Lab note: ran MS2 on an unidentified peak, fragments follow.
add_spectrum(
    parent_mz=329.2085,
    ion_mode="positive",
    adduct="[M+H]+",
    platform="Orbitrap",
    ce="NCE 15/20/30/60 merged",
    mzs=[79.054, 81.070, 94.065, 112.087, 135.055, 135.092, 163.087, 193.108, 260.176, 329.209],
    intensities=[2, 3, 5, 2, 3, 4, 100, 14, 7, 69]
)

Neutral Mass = 328.2012
Precursor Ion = C17H25N6O+
Fragments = 260.176 C15H22N3O+, 193.108 C9H13N4O+, 163.087 C9H11N2O+, 135.092 C8H11N2+, 94.065 C6H8N+
Formula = C17H24N6O
Rdbe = 9
Groups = amide, piperidine, pyrazole
Smiles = Cn1nc2c(c1C(=O)N1CCCC(Cn3ccnn3)C1)CCCC2
